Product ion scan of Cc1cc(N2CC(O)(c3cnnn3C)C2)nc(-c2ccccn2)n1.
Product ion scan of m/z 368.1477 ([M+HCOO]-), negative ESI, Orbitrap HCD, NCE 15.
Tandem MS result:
44.9977 : 0.39
124.0511 : 1.00 C5H6N3O-
185.0826 : 0.05 C10H9N4-
211.0982 : 0.04 C12H11N4-
239.0932 : 0.43 C13H11N4O-
294.1357 : 0.09
322.1416 : 0.52 C16H16N7O-
